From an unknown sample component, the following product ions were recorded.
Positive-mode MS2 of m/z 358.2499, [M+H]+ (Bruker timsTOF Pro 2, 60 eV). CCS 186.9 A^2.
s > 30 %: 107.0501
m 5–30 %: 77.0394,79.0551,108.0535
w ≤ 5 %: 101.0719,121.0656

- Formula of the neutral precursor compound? C21H31N3O2
- Translate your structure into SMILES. O=C1NCCCN1C1CCN(Cc2ccccc2OC2CCCC2)CC1
